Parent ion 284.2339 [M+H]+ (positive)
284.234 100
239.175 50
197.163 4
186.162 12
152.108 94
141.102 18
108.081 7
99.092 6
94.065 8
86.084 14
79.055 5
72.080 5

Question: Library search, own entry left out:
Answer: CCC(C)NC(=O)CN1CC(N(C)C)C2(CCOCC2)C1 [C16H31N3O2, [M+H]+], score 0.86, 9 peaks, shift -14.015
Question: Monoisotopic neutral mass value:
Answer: 283.2260
Question: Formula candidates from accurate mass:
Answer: C15H29N3O2 (+2.3 ppm), C8H26FN9O (+7.7 ppm)
Question: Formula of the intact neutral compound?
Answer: C15H29N3O2
Question: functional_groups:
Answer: amide, tertiary amine, pyrrolidine
Question: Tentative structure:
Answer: CCCNC(=O)CN1CC(N(C)C)C2(CCOCC2)C1
Question: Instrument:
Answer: Bruker timsTOF Pro 2
Question: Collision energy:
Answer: 20/40/60 eV combined
Question: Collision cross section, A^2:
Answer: 168.3
